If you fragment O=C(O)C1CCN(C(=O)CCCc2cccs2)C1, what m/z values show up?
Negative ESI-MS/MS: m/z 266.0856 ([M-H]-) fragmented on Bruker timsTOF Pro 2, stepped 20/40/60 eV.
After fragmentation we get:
abundant [above 30% of base peak]: [266.086 [C13H16NO3S-], 114.056 [C5H8NO2-], 222.096 [C12H16NOS-]]
low abundance [below 5%]: [168.049 [C8H10NOS-], 112.077 [C6H10NO-]]
CCS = 176.8
